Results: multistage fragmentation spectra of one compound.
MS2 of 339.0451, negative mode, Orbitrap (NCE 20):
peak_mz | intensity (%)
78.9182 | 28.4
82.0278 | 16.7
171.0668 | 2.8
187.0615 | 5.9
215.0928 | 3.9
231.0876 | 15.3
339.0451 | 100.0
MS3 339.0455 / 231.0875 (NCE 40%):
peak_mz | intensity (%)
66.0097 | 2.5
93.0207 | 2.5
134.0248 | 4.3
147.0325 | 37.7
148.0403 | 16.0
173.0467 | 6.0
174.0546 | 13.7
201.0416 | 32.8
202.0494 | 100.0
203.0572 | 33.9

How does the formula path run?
C13H16BrN4O2-, minus C2H5Br gives C11H11N4O2-
1. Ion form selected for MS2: [M-H]-
2. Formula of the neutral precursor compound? C13H17BrN4O2
3. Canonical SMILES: CCOc1cc(CNc2ncn[nH]2)cc(Br)c1OCC
